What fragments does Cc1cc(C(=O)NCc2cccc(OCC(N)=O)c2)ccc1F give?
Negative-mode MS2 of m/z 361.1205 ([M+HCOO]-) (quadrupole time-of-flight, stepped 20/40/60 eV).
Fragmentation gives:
intense:
315.116 [C17H16FN2O3-]	257.110 [C15H14FN2O-]
moderate:
258.094 [C15H13FNO2-]	147.056
faint:
298.087 [C17H13FNO3-]	152.051 [C8H7FNO-]	120.045 [C7H6NO-]	109.046 [C7H6F-]
Ion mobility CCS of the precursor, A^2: 183.2
